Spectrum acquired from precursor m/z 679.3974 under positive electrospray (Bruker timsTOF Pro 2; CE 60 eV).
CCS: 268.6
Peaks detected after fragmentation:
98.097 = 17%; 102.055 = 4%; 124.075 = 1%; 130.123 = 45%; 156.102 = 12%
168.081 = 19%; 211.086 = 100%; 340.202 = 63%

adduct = [2M+H]+
formula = C20H25N3O2
smiles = COCC1CCCN(C(=O)NCc2ccc(-c3cccnc3)cc2)C1
